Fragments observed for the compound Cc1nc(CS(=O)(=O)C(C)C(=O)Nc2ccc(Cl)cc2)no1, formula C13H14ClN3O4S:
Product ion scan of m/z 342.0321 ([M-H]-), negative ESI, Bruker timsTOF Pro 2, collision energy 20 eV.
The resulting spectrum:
mid-size peaks (5–30 %): [151.0065,151.0514,195.0324,245.9992 [C9H9ClNO3S-]]
big peaks (> 30 %): [109.0404,126.0110 [C6H5ClN-],182.0373 [C9H9ClNO-],222.0435]
CCS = 182.4
